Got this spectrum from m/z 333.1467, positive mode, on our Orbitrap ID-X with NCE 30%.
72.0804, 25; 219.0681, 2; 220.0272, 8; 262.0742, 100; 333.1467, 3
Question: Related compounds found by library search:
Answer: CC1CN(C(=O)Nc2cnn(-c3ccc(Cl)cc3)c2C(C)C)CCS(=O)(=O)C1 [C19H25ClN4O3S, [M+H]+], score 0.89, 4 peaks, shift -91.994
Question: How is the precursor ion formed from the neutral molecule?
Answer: [M+H]+
Question: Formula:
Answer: C17H21ClN4O
Question: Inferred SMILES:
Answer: CC(C)c1c(NC(=O)N2CC(C)C2)cnn1-c1ccccc1Cl
